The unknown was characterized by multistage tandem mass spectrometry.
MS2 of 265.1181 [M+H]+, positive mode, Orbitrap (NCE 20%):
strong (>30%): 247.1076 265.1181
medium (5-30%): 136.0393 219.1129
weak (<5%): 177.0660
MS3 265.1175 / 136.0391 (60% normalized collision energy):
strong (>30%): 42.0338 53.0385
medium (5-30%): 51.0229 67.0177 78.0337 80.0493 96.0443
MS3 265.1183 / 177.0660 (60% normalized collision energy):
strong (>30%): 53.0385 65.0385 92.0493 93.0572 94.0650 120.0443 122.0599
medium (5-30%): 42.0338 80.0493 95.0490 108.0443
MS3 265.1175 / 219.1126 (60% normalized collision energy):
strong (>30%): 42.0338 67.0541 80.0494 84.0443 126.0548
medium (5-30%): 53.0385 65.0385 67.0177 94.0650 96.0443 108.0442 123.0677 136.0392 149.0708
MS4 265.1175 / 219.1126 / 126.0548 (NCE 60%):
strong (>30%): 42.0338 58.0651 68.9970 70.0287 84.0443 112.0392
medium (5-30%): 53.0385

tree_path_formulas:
C13H17N2O4+, minus C6H11NO2 gives C7H6NO2+
C13H17N2O4+, minus C4H8O2 gives C9H9N2O2+
C13H17N2O4+, minus CH2O2 gives C12H15N2O2+, minus C6H7N gives C6H8NO2+
FORMULA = C13H16N2O4
SMILES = Cn1ccc(C(=O)N2CCCC(C(=O)O)C2)cc1=O
